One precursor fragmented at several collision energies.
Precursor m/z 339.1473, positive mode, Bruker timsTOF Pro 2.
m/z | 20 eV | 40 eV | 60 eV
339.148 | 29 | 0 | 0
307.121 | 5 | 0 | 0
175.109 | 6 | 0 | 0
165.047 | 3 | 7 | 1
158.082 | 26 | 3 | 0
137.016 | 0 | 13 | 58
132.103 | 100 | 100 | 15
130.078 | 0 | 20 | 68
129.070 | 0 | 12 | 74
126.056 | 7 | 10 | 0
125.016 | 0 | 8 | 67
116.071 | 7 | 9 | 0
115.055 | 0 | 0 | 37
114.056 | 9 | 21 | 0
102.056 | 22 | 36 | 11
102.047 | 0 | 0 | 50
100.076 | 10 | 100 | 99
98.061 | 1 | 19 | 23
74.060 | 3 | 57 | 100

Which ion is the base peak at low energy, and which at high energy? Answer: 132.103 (C6H14NO2+) and 74.060 (C3H8NO+), respectively.
{"adduct": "[M+H]+", "formula": "C17H23ClN2O3", "smiles": "COCC1CN(C(=O)NCC2(c3ccc(Cl)cc3)CC2)CCO1"}
